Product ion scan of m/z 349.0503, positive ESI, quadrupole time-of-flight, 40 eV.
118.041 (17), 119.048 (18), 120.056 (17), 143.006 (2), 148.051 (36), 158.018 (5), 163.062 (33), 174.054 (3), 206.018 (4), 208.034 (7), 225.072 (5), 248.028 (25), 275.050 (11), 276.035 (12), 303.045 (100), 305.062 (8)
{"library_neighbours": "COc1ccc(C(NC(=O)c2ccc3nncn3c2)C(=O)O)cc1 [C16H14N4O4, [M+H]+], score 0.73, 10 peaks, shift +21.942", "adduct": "[M+H]+", "formula": "C15H10ClFN4O3", "precursor_ion": "C15H11ClFN4O3+", "fragments": "303.045 C14H9ClFN4O+; 148.051 C7H6N3O+; 120.056 C6H6N3+", "neutral_losses": "CH2O2 (formic acid (or H2O + CO)) to 303.045", "smiles": "O=C(NC(C(=O)O)c1ccc(Cl)c(F)c1)c1ccc2nncn2c1"}
